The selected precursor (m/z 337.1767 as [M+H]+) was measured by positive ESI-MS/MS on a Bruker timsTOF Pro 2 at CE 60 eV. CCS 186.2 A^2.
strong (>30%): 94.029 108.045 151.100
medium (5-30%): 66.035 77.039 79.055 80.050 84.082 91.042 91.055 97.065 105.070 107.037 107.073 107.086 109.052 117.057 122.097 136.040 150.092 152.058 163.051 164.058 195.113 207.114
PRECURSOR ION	C17H25N2O5+
FRAGMENTS	151.100 C9H13NO+; 108.045 C6H6NO+; 94.029 C5H4NO+; 91.055 C7H7+; 84.082 C5H10N+
FORMULA	C17H24N2O5
RDBE	7
GROUPS	carboxylic acid, amide, phenol, pyridine
SMILES	CC(C)Cc1cc(C(=O)NC(C(=O)O)C2CCCOC2)cc(O)n1
